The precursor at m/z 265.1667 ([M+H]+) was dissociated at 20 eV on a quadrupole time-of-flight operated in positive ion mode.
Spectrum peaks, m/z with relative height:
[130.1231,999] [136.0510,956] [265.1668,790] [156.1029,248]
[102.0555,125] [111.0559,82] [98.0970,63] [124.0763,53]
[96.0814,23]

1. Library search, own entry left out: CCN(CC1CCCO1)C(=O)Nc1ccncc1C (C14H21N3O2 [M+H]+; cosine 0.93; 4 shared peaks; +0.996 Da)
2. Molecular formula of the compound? C13H20N4O2
3. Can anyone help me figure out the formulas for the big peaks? 156.1029 C8H14NO2+, 136.0510 C6H6N3O+, 130.1231 C7H16NO+, 111.0559 C5H7N2O+, 98.0970 C6H12N+
4. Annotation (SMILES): COCC1CCCN(C(=O)Nc2ccnc(C)n2)C1
